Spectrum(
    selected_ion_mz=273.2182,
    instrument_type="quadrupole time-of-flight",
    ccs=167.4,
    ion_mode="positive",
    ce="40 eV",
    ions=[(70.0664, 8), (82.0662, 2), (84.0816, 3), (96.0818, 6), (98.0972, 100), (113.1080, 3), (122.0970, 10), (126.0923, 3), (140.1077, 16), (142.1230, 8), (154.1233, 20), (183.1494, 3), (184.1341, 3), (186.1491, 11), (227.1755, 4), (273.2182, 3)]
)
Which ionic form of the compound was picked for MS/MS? [M+H]+. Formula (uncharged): C14H28N2O3. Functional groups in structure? amide, alcohol, tertiary amine, piperidine. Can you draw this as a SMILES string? CCOCC(O)CN1CCC(NC(=O)C(C)C)CC1.
